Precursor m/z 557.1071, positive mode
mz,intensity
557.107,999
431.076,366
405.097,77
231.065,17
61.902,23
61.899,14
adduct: [M+H]+
formula: C30H20O11
precursor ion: C30H21O11+
smiles: O=C1c2c(O)cc(O)cc2OC(c2ccc(O)c(O)c2)C1c1c(O)cc(O)c2c(=O)cc(-c3ccc(O)cc3)oc12
name: 3'-Hydroxy-Volkensiflavon
reported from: Garcinia nervosa
instrument: Orbitrap ID-X
collision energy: 20% (normalized)
